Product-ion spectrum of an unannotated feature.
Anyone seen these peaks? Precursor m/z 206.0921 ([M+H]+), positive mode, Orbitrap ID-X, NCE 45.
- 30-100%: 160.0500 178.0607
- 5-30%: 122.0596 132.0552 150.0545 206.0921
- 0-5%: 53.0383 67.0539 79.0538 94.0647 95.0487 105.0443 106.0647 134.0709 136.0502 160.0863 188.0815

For [M+H]+ the neutral molecule weighs 206.0921 - 1.0073 = 205.0848.
How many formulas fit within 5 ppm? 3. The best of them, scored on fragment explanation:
C10H11N3O2 -1.5 ppm, 100%
C5H12ClN7 +2.7 ppm, 2%
C5H11F4N3O +4.9 ppm, 21%
m/z 132.0552 -> C7H6N3+ (from C10H11N3O2); no match within C5H11F4N3O.
C10H11N3O2 accounts for the largest share of fragment intensity and is selected (-1.5 ppm, RDBE 7).
Main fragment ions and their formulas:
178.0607 C8H8N3O2+, loss of ethylene (C2H4)
160.0863 C9H10N3+, loss of formic acid (or H2O + CO) (CH2O2)
160.0500 C8H6N3O+, loss of C2H6O
136.0502 C6H6N3O+, loss of C4H6O
134.0709 C7H8N3+, loss of C3H4O2
132.0552 C7H6N3+, loss of C3H6O2 (methyl acetate or propionic acid)
Candidate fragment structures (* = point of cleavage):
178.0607 *n1ncc2cc(C(=O)O)c(C)nc21
160.0863 *c1cc2cnn(CC)c2nc1C
160.0500 *C(=O)c1cc2cnn(*)c2nc1C
134.0709 *c1cc2cnn(*)c2nc1C
These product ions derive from CCn1ncc2cc(C(=O)O)c(C)nc21, molecular formula C10H11N3O2.
